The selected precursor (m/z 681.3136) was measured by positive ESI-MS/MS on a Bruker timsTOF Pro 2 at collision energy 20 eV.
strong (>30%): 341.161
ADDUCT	[2M+H]+
FORMULA	C18H20N4O3
PRECURSOR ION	C36H41N8O6+
FRAGMENTS	341.161 C18H21N4O3+
